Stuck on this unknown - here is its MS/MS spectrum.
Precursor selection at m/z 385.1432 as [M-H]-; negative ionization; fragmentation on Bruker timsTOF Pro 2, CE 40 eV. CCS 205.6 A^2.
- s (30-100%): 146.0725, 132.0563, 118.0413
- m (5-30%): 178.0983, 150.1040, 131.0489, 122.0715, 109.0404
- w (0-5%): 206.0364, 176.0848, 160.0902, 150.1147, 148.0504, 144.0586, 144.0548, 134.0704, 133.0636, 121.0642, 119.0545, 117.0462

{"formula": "C20H23ClN4O2", "smiles": "O=C(Nc1cccnc1N1CCOCC1)NC(c1ccc(Cl)cc1)C1CC1"}
